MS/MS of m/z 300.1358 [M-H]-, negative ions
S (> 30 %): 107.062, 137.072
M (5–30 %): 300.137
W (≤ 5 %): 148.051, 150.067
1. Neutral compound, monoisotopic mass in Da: 301.1426
2. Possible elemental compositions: C9H25ClN5O2P (-1.2 ppm), C16H19N3O3 (+1.4 ppm), C11H22F3N3OS (-1.6 ppm), C14H16FN7 (-6.8 ppm), C9H24FN5OS2 (+8.1 ppm); 31 CHNOPSFCl formulas within 10 ppm
3. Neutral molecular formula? C16H19N3O3
4. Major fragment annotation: 137.072 C7H9N2O-; 107.062 C6H7N2-
5. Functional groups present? amide; furan; pyrazole
6. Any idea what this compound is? 3-(oxolan-3-yl)-N-(4,5,6,7-tetrahydro-1-benzofuran-4-yl)-1H-pyrazole-4-carboxamide
7. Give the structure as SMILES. O=C(NC1CCCc2occc21)c1c[nH]nc1C1CCOC1
8. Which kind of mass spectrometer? Bruker timsTOF Pro 2
9. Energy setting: 40 eV
10. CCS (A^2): 179.4
